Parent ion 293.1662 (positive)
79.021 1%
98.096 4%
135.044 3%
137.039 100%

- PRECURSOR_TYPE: [M+H]+
- Candidate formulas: C16H21FN2O2 (+0.7 ppm), C9H21FN8S (-1.6 ppm), C18H25ClO (-1.6 ppm), C13H22F2N2O3 (-3.2 ppm); 8 CHNOPSFCl formulas within 5 ppm
- Deduce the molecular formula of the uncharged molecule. C16H21FN2O2
- Assign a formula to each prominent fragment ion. 137.039 C8H6FO+, 98.096 C6H12N+
- Anyone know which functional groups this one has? amide, benzene ring, piperidine, aryl fluoride
- Compound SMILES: Cc1cc(F)ccc1C(=O)N1CCC(CNC(C)=O)CC1
- Which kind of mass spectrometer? Orbitrap ID-X
- Which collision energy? NCE 30%
